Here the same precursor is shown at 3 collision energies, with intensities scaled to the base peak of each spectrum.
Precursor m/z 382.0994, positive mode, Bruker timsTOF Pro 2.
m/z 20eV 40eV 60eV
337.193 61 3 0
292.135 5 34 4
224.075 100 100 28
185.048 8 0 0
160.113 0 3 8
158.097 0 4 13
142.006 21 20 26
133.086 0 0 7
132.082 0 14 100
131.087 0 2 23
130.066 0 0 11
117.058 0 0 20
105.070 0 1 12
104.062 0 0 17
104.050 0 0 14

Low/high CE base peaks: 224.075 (C11H14NO2S+) / 132.082 (C9H10N+).
{"adduct": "[M+H]+", "fragments": "224.075 C11H14NO2S+, 158.097 C11H12N+, 142.006 C6H5ClNO+, 132.082 C9H10N+, 131.087 C10H11+, 130.066 C9H8N+, 117.058 C8H7N+, 105.070 C8H9+", "formula": "C17H20ClN3O3S", "smiles": "CC(NC(=O)c1cc(Cl)cn1C)c1ccc(N2CCCS2(=O)=O)cc1"}
